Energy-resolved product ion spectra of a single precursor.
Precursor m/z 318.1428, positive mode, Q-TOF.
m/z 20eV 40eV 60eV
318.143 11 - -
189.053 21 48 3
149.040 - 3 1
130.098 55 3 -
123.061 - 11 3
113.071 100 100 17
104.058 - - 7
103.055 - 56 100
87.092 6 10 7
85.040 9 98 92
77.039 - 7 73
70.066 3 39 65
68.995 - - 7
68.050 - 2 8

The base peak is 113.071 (C5H9N2O+) when the collision energy is low and 103.055 (C8H7+) when it is high.
ADDUCT	[M+H]+
FRAGMENTS	189.053 C9H8F3O+; 130.098 C5H12N3O+; 113.071 C5H9N2O+; 103.055 C8H7+; 87.092 C4H11N2+; 85.040 C3H5N2O+; 77.039 C6H5+; 70.066 C4H8N+
FORMULA	C14H18F3N3O2
SMILES	CC(NC(=O)N1CCC(N)C1)c1cccc(OC(F)(F)F)c1
